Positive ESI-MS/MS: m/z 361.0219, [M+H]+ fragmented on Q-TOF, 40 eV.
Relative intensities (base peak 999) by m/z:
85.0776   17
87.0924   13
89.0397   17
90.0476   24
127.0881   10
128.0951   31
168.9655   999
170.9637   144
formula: C13H17BrN2O3S
name: 1-[(3R)-3-aminopyrrolidin-1-yl]-2-[(3-bromophenyl)methanesulfonyl]ethan-1-one
smiles: Brc1cccc(CS(=O)(=O)CC(=O)N2CCC(N)C2)c1
